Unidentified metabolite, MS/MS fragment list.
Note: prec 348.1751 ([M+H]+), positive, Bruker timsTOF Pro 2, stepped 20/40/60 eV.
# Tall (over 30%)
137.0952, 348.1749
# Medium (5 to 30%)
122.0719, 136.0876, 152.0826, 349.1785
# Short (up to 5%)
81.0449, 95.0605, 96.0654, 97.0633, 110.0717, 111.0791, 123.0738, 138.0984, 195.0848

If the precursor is [M+H]+, then M = 348.1751 - 1.0073 = 347.1678 Da.
A 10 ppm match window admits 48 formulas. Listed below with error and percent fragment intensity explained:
C18H25N3O2S +3.1 ppm, 85%
C10H21N9O5 +3.6 ppm, 87%
C15H21N7O3 -8.0 ppm, 87%
Coverage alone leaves C18H25N3O2S and C10H21N9O5 tied. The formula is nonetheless C18H25N3O2S (+3.1 ppm, RDBE 8).
MS2 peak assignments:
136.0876 C7H10N3+, loss of C11H16O2S
122.0719 C6H8N3+, loss of C12H18O2S
81.0449 C4H5N2+, loss of C14H21NO2S
Fragment-to-structure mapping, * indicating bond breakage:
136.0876 *Cc1nnc(C2CC2)n1C
122.0719 *c1nnc(C2CC2)n1C
The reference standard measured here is 3-[(5-tert-butyl-2-methylbenzenesulfonyl)methyl]-5-cyclopropyl-4-methyl-4H-1,2,4-triazole, C18H25N3O2S, Cc1ccc(C(C)(C)C)cc1S(=O)(=O)Cc1nnc(C2CC2)n1C.
